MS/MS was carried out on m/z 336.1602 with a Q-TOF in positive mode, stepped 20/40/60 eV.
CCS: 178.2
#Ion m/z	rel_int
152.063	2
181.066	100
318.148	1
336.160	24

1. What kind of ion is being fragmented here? [M+H]+
2. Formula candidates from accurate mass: C21H21NO3 (+2.3 ppm), C13H25N3O5S (+4.3 ppm), C15H22N5O2P (+5.4 ppm), C14H26FN3OS2 (+8.3 ppm); 43 CHNOPSFCl formulas within 10 ppm
3. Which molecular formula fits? C21H21NO3
4. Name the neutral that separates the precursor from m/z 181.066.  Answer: C8H13NO2
5. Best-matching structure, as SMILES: C1CC(O)C12CCN(C(=O)C1c3ccccc3Oc3ccccc31)C2
